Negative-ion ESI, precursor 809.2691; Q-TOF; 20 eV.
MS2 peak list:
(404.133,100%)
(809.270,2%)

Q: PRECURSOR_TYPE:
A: [2M-H]-
Q: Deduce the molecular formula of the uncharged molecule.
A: C21H21F2NO5
